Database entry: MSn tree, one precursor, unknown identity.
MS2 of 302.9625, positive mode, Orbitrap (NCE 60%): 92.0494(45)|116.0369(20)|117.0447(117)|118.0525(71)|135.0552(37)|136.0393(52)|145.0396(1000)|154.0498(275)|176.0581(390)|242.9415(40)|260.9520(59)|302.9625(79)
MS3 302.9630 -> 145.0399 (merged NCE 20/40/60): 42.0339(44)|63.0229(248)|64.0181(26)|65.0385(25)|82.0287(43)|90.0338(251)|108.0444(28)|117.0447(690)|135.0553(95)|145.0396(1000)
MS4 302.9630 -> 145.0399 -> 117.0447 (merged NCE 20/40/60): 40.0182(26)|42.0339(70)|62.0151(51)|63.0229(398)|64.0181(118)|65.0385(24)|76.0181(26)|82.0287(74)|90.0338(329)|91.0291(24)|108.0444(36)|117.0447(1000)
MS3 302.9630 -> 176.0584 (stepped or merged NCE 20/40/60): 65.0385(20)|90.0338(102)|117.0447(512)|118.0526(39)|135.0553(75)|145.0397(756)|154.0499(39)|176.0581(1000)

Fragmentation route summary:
C9H8IN2O2+ -(CH3IO)-> C8H5N2O+ -(CO)-> C7H5N2+
C9H8IN2O2+ -(I)-> C9H8N2O2+
{"adduct": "[M+H]+", "formula": "C9H7IN2O2", "smiles": "COC(=O)c1ccc2ncc(I)n2c1"}
